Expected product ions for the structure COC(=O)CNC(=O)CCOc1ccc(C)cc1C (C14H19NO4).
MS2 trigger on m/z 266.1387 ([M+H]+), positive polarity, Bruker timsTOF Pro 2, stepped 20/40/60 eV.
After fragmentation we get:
strong (>30%): 90.055 [C3H8NO2+] 105.070 [C8H9+] 135.081 [C9H11O+] 177.092 [C11H13O2+]
medium (5-30%): 77.039 [C6H5+] 79.054 [C6H7+] 103.055 [C8H7+] 107.085 [C8H11+] 144.066 [C6H10NO3+] 206.118 [C12H16NO2+]
weak (<5%): 84.044 [C4H6NO+] 123.081 [C8H11O+] 248.129 [C14H18NO3+]
Collision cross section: 165.8
